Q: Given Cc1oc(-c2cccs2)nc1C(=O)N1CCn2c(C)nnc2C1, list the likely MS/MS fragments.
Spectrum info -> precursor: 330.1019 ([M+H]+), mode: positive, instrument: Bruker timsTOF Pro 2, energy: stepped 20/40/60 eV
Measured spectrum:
330.1024;999
192.0122;554
122.0066;517
164.0172;171
150.0016;132
94.9957;69
139.0983;44
210.0226;32
Collision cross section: 179.7
